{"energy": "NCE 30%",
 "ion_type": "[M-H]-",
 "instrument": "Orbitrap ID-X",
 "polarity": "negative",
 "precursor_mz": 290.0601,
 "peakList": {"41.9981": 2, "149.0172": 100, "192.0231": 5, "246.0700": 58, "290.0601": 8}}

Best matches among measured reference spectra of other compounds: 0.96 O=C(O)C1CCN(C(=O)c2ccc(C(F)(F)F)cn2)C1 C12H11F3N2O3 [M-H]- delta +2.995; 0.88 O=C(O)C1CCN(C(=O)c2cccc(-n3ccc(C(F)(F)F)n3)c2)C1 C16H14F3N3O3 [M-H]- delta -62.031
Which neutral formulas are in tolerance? C13H13N3O3S (-1.3 ppm), C8H16F2NO6P (-3.3 ppm), C14H14NO4P (+4.6 ppm); 27 CHNOPSFCl formulas within 5 ppm
Candidate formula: C13H13N3O3S
Give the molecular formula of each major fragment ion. 246.0700 C12H12N3OS-, 192.0231 C8H6N3OS-, 149.0172 C7H5N2S-
Structurally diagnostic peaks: 41.9981 = cyanate
Structure, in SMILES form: c12ncc(C(=O)N3CCC(C(=O)O)C3)cc1c(C)ns2
